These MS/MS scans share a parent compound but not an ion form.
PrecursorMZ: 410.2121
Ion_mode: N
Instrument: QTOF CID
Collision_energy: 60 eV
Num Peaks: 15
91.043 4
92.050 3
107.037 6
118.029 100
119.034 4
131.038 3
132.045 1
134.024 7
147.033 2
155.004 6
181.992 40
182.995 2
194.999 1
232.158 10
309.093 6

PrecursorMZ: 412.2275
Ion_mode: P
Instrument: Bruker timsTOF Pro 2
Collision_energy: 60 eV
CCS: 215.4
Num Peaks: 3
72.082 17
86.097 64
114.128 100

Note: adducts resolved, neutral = 411.2194 from 410.2121 as [M-H]-, 411.2202 from 412.2275 as [M+H]+.
Q: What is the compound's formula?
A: C20H33N3O4S
Q: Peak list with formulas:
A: from the [M-H]- precursor, 309.093 C14H17N2O4S-, 181.992 C7H4NO3S-, 155.004 C6H5NO2S-, 118.029 C7H4NO-, 91.043 C6H5N-
Q: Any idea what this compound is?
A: N-{4-[(2,6-dimethylmorpholin-4-yl)sulfonyl]phenyl}-2-(dipropylamino)acetamide
Q: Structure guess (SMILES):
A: CCCN(CCC)CC(=O)Nc1ccc(S(=O)(=O)N2CC(C)OC(C)C2)cc1
